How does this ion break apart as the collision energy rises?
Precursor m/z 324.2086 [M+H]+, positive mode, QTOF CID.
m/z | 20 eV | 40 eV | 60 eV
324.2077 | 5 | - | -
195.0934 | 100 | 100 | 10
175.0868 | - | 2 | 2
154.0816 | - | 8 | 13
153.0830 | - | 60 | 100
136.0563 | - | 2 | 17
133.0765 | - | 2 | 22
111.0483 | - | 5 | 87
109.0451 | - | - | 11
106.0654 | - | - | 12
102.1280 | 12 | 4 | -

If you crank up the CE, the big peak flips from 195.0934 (C10H12FN2O+) to 153.0830 (C8H10FN2+).
For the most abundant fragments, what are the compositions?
195.0934 C10H12FN2O+, 153.0830 C8H10FN2+, 136.0563 C8H7FN+, 133.0765 C8H9N2+, 111.0483 C6H6FN+, 109.0451 C7H6F+, 106.0654 C7H8N+, 102.1280 C6H16N+
Suggest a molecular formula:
C17H26FN3O2
What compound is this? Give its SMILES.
C(C)(C)N(C(=O)C(C)Nc1ccc(F)c(NC(C)=O)c1)C(C)C
